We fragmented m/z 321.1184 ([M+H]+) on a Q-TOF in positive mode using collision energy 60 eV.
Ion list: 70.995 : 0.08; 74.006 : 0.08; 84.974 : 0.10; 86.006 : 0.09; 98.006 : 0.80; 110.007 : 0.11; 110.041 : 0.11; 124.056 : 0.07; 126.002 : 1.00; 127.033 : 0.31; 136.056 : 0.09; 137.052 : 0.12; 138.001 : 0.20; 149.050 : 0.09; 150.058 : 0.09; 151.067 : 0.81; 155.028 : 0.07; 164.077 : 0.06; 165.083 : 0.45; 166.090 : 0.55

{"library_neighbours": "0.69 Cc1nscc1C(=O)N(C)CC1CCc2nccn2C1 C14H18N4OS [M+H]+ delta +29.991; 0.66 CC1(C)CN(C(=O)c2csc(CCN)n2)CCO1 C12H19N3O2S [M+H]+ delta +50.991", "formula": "C15H17FN4OS", "precursor_ion": "C15H18FN4OS+", "fragments": "166.090 C9H11FN2+, 165.083 C9H10FN2+, 151.067 C8H8FN2+, 126.002 C5H4NOS+, 98.006 C4H4NS+", "rdbe": "9", "groups": "amide; primary amine; aniline nitrogen; benzene ring; thiazole; aryl fluoride", "smiles": "CN1CCN(C(=O)c2csc(CCN)n2)c2ccc(F)cc21"}
